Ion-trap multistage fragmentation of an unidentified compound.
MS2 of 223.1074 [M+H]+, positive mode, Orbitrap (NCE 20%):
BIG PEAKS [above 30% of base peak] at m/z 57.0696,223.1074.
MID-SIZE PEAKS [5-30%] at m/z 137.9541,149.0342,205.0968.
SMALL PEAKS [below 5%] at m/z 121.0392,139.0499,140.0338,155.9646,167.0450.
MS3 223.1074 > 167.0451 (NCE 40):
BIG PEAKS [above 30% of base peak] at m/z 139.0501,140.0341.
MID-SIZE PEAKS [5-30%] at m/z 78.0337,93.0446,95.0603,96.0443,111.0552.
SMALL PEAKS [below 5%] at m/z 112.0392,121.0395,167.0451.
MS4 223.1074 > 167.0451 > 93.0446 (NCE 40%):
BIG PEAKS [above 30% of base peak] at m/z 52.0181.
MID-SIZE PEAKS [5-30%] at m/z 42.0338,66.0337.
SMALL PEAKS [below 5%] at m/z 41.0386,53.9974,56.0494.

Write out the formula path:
C11H15N2O3+ -(C4H8)-> C7H7N2O3+ -(C2H2O3)-> C5H5N2+
Question: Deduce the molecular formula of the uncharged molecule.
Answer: C11H14N2O3
Question: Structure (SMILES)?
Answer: CC(C)(C)C(=O)Nc1ccc(C(=O)O)cn1
